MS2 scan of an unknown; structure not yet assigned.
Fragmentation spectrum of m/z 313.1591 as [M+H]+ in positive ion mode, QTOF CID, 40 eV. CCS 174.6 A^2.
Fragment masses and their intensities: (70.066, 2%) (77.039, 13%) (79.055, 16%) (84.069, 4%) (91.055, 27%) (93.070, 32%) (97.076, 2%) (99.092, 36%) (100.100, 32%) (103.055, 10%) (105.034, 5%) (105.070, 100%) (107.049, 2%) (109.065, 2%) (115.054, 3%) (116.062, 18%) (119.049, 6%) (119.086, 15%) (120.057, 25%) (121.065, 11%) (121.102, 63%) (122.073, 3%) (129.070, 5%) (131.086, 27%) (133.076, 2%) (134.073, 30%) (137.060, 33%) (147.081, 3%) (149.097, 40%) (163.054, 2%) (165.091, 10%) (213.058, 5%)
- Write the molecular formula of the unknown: C15H24N2O3S
- Give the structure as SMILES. CCOc1ccc(S(=O)(=O)N2CCN(C)CC2)c(C)c1C
